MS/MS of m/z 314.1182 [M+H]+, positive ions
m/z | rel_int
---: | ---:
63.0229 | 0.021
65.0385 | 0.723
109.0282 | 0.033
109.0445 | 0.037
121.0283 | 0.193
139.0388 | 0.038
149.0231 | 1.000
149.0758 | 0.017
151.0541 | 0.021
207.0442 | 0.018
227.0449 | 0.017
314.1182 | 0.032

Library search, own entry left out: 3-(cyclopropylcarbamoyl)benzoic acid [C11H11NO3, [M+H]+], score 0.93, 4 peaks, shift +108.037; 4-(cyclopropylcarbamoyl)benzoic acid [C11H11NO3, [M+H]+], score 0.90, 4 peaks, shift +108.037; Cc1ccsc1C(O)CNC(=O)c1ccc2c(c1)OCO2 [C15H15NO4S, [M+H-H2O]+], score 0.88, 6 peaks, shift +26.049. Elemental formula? C18H16FNO3. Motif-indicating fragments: 109.0445 = fluorobenzyl. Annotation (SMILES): O=C(NCC1(c2ccc(F)cc2)CC1)c1ccc2c(c1)OCO2. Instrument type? Orbitrap ID-X, MSn scans merged into one pseudo-MS2. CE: NCE 20/30/40/60 merged.
